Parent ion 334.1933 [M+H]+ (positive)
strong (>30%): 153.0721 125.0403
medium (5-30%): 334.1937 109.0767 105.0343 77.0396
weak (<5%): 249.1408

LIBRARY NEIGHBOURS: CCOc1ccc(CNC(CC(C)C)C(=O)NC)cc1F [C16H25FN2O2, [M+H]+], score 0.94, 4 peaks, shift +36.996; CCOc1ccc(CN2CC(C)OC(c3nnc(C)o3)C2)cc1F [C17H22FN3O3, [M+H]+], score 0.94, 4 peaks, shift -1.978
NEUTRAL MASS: 333.1853
CANDIDATE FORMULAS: C18H24FN3O2 (+2.3 ppm), C16H29FNO3P (-2.7 ppm), C15H28FN3O2S (-7.8 ppm), C23H24FN (-9.8 ppm), C17H32ClNOS (-9.9 ppm); 28 CHNOPSFCl formulas within 10 ppm
FORMULA: C18H24FN3O2
PRECURSOR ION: C18H25FN3O2+
NAME: (2R,3S)-2-(1,5-dimethyl-1H-pyrazol-4-yl)-N-[(4-ethoxy-3-fluorophenyl)methyl]oxolan-3-amine
SMILES: CCOc1ccc(CNC2CCOC2c2cnn(C)c2C)cc1F
INSTRUMENT: Bruker timsTOF Pro 2
COLLISION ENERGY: 20/40/60 eV combined
CCS: 186.2
